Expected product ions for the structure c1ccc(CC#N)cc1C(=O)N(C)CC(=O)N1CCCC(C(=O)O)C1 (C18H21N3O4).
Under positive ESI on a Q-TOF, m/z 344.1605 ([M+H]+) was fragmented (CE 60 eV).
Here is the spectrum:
|| Mass || Relative intensity || ion ||
|| 144.044 || 100 || C9H6NO+ ||
|| 116.050 || 85 || C8H6N+ ||
|| 89.040 || 22 || C7H5+ ||
|| 144.055 || 15 ||  ||
|| 141.112 || 8 ||  ||
|| 145.040 || 4 ||  ||
